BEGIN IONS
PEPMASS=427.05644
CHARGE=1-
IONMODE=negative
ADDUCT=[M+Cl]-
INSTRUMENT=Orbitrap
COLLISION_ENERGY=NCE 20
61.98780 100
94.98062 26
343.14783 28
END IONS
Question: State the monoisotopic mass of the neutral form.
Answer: 392.0864
Question: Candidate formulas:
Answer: C14H8F4N10 (+0.2 ppm), C18H20N2O4S2 (+1.5 ppm), C11H18F2N2O11 (-2.1 ppm), C15H19ClF2N4O2S (-3.8 ppm); 96 CHNOPSFCl formulas within 5 ppm
Question: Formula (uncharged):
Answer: C18H20N2O4S2
Question: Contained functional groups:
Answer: amide; sulfone; benzene ring; piperidine; thiophene
Question: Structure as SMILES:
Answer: CS(=O)(=O)c1csc(C(=O)N2CCC(NC(=O)c3ccccc3)CC2)c1
